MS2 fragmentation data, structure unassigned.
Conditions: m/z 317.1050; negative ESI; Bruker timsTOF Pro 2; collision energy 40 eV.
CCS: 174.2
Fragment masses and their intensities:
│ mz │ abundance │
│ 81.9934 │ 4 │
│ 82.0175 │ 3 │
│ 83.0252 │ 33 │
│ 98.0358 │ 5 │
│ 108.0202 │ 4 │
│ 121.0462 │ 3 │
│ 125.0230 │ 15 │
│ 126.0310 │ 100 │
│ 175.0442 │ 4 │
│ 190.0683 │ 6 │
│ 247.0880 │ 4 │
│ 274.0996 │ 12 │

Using [M-H]-, the arithmetic 317.1050 + 1.0073 gives 318.1123 Da for M.
59 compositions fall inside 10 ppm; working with C15H15FN4O3 (-1.7 ppm; RDBE 10).
Consistent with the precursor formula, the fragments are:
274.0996 C14H13FN3O2-, loss of isocyanic acid (CHNO)
190.0683 C11H9FNO-, loss of C4H5N3O2
126.0310 C4H4N3O2-, loss of C11H10FNO
108.0202 C4H2N3O-, loss of C11H12FNO2
98.0358 C3H4N3O-, loss of C12H10FNO2
83.0252 C3H3N2O-, loss of C12H11FN2O2
82.0175 C3H2N2O-, loss of C12H12FN2O2
Confirmed: CC1c2ccc(F)cc2CCN1C(=O)c1[nH]c(=O)[nH]c(=O)c1N (C15H15FN4O3).
